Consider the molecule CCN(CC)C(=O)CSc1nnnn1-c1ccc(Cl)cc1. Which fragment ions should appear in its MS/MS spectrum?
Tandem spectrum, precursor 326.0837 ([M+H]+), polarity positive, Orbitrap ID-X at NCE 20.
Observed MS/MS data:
146.0629 999 C6H12NOS+
104.0524 294 C4H10NS+
100.0752 58 C5H10NO+
72.0804 31 C4H10N+
